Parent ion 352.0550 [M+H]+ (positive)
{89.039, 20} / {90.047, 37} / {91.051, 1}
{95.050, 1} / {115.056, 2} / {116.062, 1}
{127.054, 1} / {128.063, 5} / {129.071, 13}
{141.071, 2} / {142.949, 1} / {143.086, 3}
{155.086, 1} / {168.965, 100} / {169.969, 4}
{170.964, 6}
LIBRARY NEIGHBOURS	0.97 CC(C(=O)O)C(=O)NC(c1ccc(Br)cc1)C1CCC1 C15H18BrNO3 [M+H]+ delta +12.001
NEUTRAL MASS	351.0470
FORMULA	C16H18BrNO3
FRAGMENTS	168.965 C7H6Br+, 90.047 C7H6+, 89.039 C7H5+
GROUPS	carboxylic acid; amide; benzene ring; aryl bromide
SMILES	O=C(O)CCN(Cc1cccc(Br)c1)C(=O)C1CC12CC2
NAME	3-{N-[(3-bromophenyl)methyl]-1-{spiro[2.2]pentan-1-yl}formamido}propanoic acid
INSTRUMENT	Bruker timsTOF Pro 2
COLLISION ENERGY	60 eV
CCS	171.8
